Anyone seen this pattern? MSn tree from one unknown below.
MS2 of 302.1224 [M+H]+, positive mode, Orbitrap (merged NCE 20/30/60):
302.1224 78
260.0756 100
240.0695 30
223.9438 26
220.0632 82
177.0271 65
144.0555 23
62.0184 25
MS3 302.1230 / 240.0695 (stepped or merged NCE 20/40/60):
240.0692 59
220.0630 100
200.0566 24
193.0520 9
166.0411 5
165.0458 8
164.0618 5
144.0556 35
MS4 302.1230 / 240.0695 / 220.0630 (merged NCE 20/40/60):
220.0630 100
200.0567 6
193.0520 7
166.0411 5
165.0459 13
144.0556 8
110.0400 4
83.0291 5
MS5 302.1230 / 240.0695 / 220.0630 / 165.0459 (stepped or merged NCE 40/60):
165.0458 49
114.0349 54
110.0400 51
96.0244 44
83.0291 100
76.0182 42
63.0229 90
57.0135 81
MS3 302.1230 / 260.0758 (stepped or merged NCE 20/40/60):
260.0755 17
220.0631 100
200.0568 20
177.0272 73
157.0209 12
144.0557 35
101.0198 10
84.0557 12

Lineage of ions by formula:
C12H15F3N5O+, minus C3H7F gives C9H8F2N5O+, minus FH gives C9H7FN5O+, minus CHN3 gives C8H6FN2O+
C12H15F3N5O+, minus C3H6 gives C9H9F3N5O+
FORMULA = C12H14F3N5O
SMILES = Cc1[nH]nc(C(F)(F)F)c1C(=O)Nc1cnn(C(C)C)c1
